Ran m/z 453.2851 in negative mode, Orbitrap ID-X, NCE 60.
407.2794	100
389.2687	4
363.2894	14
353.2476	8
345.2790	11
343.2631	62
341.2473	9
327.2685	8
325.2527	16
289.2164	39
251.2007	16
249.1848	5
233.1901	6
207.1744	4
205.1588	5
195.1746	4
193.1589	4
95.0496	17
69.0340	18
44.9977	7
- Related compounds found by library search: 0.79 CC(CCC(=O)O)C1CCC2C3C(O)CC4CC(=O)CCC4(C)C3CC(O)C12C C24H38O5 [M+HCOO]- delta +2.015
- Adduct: [M+HCOO]-
- So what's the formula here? C24H40O5
- Class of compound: Lipids and lipid-like molecules > Steroids and steroid derivatives > Bile acids, alcohols and derivatives
- NP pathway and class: Terpenoids > Steroids > Cholane steroids
- Key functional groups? carboxylic acid; alcohol; steroid-type tetracycle
- Tentative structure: CC(CCC(=O)O)C1CCC2C3C(O)CC4CC(O)CCC4(C)C3CC(O)C12C
- Name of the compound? cholic acid
